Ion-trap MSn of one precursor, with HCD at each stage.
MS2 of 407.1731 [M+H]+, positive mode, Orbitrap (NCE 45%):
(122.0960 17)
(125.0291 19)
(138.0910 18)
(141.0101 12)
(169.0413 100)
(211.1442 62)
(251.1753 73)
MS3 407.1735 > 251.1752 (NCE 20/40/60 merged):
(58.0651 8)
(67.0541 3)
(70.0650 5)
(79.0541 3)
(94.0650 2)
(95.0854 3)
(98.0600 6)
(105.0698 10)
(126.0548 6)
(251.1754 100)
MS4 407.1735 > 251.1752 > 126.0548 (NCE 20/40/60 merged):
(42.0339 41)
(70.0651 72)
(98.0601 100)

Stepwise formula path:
C21H28ClN2O4+ -(C7H5ClO2)-> C14H23N2O2+ -(C8H15N)-> C6H8NO2+
FORMULA	C21H27ClN2O4
SMILES	CN1CC2(CC3CCC(C2)N3C(=O)C(C)(C)Oc2ccc(Cl)cc2)OCC1=O
